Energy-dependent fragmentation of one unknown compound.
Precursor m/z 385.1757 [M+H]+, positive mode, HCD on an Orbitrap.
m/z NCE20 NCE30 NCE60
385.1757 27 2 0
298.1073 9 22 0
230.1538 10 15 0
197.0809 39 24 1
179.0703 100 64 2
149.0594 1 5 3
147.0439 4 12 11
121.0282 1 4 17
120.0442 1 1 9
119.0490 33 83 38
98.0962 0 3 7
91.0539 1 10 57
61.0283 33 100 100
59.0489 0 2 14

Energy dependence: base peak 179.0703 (C10H11O3+) at low CE -> 61.0283 (C2H5O2+) at high CE.
1. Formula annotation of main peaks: 298.1073 C17H16NO4+, 179.0703 C10H11O3+, 147.0439 C9H7O2+, 121.0282 C7H5O2+, 119.0490 C8H7O+, 91.0539 C7H7+, 61.0283 C2H5O2+, 59.0489 C3H7O+
2. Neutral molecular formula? C21H24N2O5
3. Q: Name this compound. 2-(2-methoxyethoxy)-N-[4-(4-morpholinylcarbonyl)phenyl]benzamide
4. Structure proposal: COCCOc1ccccc1C(=O)Nc1ccc(C(=O)N2CCOCC2)cc1
